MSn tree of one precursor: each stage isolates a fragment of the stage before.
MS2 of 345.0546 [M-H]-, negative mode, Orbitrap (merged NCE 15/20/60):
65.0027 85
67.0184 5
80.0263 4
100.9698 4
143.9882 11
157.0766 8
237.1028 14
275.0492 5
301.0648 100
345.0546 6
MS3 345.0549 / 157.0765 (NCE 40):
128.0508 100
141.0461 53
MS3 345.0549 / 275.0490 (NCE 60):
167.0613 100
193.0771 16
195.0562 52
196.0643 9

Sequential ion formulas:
C16H13N2O5S-, minus C6H4O5S gives C10H9N2-
C16H13N2O5S-, minus C3H2O2 gives C13H11N2O3S-
formula	C16H14N2O5S
smiles	Cc1oc(C(=O)O)cc1S(=O)(=O)N(C)c1cccc2cccnc12
